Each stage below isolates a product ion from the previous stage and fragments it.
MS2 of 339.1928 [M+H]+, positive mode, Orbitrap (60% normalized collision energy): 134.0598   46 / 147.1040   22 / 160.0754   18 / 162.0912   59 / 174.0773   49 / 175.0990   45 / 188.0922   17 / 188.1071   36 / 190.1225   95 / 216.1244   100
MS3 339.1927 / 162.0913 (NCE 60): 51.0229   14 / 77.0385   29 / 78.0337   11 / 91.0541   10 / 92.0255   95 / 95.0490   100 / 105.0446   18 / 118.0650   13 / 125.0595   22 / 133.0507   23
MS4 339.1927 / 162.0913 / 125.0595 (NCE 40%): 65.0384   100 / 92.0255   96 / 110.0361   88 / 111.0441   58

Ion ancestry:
C18H23N6O+, minus C8H11N5 gives C10H12NO+
formula: C18H22N6O
smiles: COc1cccc(N2CCCC(Nc3ncnc4c3cnn4C)C2)c1
